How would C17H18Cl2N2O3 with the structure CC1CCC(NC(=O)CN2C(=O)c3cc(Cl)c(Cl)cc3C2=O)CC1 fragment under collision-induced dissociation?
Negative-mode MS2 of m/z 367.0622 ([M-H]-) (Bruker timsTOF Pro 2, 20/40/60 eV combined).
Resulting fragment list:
144.960 127 C6H3Cl2-
199.967 87 C8H4Cl2NO-
213.945 150 C8H2Cl2NO2-
227.961 999 C9H4Cl2NO2-
228.960 35
367.061 170 C17H17Cl2N2O3-
Ion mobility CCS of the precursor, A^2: 181.3
